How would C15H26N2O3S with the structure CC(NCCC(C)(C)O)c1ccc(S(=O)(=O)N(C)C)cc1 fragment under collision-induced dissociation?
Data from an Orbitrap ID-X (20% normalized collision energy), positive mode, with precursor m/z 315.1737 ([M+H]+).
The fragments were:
+++ [above 30% of base peak]: 148.1117 [C10H14N+],212.0737 [C10H14NO2S+],241.1005 [C11H17N2O2S+],315.1737 [C15H27N2O3S+] | ++ [5-30%]: 86.0960 [C5H12N+],104.1065 [C5H14NO+]
